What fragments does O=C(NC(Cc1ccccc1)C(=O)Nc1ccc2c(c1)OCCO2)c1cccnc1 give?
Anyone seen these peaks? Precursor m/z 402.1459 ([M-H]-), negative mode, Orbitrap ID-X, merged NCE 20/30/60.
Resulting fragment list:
MINOR, <5% at m/z 69.0339 94.0290 [C5H4NO-] 123.0079 150.0548 [C8H8NO2-] 177.0293 224.0704 [C14H10NO2-].
MODERATE, 5-30% at m/z 122.0238 [C6H4NO2-] 205.0607 [C10H9N2O3-] 250.0856 [C16H12NO2-] 251.0811 [C15H11N2O2-] 311.0892 [C16H13N3O4-].
MAJOR, >30% at m/z 41.9979 [CNO-] 121.0399 [C6H5N2O-] 252.0649 [C15H10NO3-] 280.0963 [C17H14NO3-] 402.1445 [C23H20N3O4-].
